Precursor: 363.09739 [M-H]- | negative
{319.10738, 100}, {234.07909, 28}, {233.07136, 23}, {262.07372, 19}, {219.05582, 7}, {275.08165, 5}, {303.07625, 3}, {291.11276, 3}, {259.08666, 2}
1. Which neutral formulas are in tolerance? C15H16F4N2O4 (+0.1 ppm), C13H18F6N2OS (+0.7 ppm), C20H16N2O5 (-3.4 ppm); 69 CHNOPSFCl formulas within 5 ppm
2. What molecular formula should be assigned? C20H16N2O5
3. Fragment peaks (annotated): 319.10738 C19H15N2O3-; 303.07625 C18H11N2O3-; 275.08165 C17H11N2O2-; 233.07136 C15H9N2O-; 219.05582 C14H7N2O-
4. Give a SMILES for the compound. CCC1(O)C(=O)OCc2c1cc1n(c2=O)Cc2cc3c(O)cccc3nc2-1
5. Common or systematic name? 10-Hydroxycamptothecin
6. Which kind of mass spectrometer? Orbitrap ID-X, MSn scans merged into one pseudo-MS2
7. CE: stepped or merged NCE 15/20/40/60
